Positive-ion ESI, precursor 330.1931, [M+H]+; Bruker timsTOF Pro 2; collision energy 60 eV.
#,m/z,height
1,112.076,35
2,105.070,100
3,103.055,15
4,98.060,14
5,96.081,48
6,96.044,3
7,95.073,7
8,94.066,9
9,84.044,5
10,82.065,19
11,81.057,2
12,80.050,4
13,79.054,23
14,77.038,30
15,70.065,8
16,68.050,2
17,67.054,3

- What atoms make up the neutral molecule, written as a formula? C17H23N5O2
- What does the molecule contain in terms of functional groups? amide; alcohol; tertiary amine; benzene ring; pyrrolidine
- Can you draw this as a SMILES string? C(NC(=O)CN1CCC(O)(Cn2ccnn2)C1)c1cccc(C)c1
